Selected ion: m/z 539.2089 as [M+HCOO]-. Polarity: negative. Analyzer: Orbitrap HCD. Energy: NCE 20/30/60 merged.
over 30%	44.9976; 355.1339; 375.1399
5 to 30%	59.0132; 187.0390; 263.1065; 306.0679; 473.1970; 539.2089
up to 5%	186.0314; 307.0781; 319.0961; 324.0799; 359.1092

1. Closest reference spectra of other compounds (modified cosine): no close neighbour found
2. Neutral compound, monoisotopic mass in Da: 494.2116
3. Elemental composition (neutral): C26H32F2O7
4. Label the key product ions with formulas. 473.1970 C26H30FO7-, 59.0132 C2H3O2-, 44.9976 CHO2-
5. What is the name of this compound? fluocinonide
6. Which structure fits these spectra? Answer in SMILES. CC(=O)OCC(=O)C12OC(C)(C)OC1CC1C3CC(F)C4=CC(=O)C=CC4(C)C3(F)C(O)CC12C
